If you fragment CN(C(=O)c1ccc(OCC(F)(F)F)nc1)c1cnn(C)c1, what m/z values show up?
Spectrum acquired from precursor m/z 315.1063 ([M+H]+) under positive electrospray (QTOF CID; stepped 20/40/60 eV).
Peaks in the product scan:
93.0216 ... 221, 95.0134 ... 31, 101.0205 ... 46, 107.0372 ... 29, 110.0721 ... 41, 136.0376 ... 83, 138.0670 ... 22, 149.0212 ... 21, 176.0326 ... 164, 204.0278 ... 999, 315.1076 ... 857
